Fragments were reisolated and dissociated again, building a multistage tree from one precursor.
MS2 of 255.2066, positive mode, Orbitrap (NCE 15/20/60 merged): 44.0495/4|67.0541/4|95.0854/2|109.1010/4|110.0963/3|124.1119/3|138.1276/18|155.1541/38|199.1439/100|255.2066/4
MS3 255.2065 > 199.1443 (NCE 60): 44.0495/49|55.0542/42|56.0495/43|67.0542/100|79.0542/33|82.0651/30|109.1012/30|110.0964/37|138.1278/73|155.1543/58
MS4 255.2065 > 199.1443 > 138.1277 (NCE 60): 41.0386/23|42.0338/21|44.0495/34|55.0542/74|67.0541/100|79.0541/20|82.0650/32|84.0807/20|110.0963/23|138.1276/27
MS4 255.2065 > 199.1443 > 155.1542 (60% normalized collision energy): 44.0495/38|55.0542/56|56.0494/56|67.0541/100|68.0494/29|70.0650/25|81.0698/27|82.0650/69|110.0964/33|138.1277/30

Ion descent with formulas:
C14H27N2O2+ -(C4H8)-> C10H19N2O2+ -(CH3NO2)-> C9H16N+
C14H27N2O2+ -(C4H8)-> C10H19N2O2+ -(CO2)-> C9H19N2+
Precursor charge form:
[M+H]+
Molecular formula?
C14H26N2O2
What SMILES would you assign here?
CC(C)(C)OC(=O)N1CCC2(CCCNC2)CC1
